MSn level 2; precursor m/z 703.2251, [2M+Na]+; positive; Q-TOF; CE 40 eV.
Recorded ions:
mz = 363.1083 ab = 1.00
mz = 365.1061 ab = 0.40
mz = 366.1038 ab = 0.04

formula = C16H21ClN2O4
precursor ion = C32H42Cl2N4NaO8+
fragments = 363.1083 C16H21ClN2NaO4+
